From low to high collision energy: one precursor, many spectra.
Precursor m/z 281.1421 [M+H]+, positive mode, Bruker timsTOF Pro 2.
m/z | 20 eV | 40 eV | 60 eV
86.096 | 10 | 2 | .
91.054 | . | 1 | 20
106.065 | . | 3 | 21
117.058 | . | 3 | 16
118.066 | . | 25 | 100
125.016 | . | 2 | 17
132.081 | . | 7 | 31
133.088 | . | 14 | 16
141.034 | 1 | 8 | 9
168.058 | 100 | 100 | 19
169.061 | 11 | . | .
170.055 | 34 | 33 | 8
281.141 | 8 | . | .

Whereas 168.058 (C9H11ClN+) is the most intense fragment under gentle conditions, 118.066 (C8H8N+) prevails under harsh ones.
Anyone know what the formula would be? C15H21ClN2O. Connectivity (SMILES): Cc1cc(Cl)ccc1NC(C)C(=O)NC1CCCC1. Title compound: 2-[(4-chloro-2-methylphenyl)amino]-N-cyclopentylpropanamide.
